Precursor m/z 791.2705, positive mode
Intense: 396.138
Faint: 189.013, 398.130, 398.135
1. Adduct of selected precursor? [2M+H]+
2. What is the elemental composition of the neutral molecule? C21H21N3O3S
3. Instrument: Bruker timsTOF Pro 2
4. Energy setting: 40 eV
5. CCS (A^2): 272.6
